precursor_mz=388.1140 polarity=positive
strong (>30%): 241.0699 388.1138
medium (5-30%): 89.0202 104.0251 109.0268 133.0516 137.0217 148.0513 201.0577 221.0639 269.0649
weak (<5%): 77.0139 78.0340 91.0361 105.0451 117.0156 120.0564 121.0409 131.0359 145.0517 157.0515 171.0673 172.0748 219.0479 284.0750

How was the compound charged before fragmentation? [M+H]+. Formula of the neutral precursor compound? C17H12F3N7O. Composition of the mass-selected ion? C17H13F3N7O+. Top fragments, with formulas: 269.0649 C11H8F3N4O+, 241.0699 C10H8F3N4+, 109.0268 C4H4F3+. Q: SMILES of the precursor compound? N#Cc1nccc(N2CCC(c3nc(-c4cccnc4)no3)(C(F)(F)F)C2)n1. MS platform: Bruker timsTOF Pro 2. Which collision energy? 20/40/60 eV combined. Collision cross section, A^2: 178.2.
